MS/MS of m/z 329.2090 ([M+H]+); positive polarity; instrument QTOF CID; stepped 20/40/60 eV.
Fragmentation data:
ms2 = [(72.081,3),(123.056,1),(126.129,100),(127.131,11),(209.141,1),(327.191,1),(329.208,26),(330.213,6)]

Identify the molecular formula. C17H24N6O. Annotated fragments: 126.129 C8H16N+, 72.081 C4H10N+. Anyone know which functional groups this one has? amide, tertiary amine, pyridine. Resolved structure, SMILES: CC(C(=O)NCc1nc(-c2cccnc2)n[nH]1)N1CCCCCC1. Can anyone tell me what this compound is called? 2-(azepan-1-yl)-N-{[3-(pyridin-3-yl)-1H-1,2,4-triazol-5-yl]methyl}propanamide.
